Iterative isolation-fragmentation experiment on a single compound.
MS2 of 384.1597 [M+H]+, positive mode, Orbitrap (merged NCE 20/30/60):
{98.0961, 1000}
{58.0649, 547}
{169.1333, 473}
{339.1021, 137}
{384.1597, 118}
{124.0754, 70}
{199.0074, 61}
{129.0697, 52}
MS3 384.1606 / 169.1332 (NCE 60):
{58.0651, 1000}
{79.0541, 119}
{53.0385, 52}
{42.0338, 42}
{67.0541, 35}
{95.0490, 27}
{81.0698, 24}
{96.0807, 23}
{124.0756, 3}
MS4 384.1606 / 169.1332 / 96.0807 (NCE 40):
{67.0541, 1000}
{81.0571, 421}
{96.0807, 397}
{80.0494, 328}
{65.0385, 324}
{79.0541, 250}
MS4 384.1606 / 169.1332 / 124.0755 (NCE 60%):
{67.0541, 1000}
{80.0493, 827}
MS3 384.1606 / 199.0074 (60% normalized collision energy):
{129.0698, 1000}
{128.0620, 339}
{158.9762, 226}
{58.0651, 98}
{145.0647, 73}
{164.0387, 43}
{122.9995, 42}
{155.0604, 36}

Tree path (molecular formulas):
C19H28Cl2N3O+, minus C10H11Cl2N gives C9H17N2O+, minus C3H7NO gives C6H10N+
C19H28Cl2N3O+, minus C10H11Cl2N gives C9H17N2O+, minus C2H7N gives C7H10NO+
C19H28Cl2N3O+, minus C9H19N3O gives C10H9Cl2+
{"formula": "C19H27Cl2N3O", "smiles": "CN(C)CC1CCN(C(=O)NCC2CC2c2ccc(Cl)cc2Cl)CC1"}
